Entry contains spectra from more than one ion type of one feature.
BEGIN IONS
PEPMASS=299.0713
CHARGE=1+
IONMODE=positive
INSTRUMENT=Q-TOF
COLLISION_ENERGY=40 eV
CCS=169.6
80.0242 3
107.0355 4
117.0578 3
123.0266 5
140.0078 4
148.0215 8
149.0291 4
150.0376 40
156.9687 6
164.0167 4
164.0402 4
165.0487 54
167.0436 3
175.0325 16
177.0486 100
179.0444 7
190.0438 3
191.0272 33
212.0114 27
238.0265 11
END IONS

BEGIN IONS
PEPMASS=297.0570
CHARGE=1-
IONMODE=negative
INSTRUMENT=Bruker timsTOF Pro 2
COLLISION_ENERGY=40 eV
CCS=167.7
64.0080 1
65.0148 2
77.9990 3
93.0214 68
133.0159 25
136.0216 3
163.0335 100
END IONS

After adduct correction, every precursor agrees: 298.0640 from 299.0713 as [M+H]+; 298.0643 from 297.0570 as [M-H]-.
1. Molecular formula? C13H10N6OS
2. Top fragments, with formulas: from the [M-H]- precursor, 163.0335 C8H7N2S-; 136.0216 C7H6NS-; 133.0159 C5HN4O-; 93.0214 C3HN4-
3. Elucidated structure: Cc1cccc2sc(NC(=O)Cn3cnc(C#N)n3)nc12
